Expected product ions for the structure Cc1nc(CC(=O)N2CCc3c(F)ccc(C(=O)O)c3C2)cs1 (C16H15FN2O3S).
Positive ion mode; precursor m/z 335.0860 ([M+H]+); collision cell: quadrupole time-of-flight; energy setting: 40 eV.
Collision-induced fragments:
mass,height,label
70.9956,118,
112.0220,1000,C5H6NS+
135.0605,41,C9H8F+
140.0169,60,C6H6NOS+
158.0604,34,C10H8NO+
161.0400,33,C10H6FO+
176.0709,29,C10H10NO2+
178.0667,721,C10H9FNO+
179.0508,33,C10H8FO2+
194.0622,27,C10H9FNO2+
196.0772,398,C10H11FNO2+
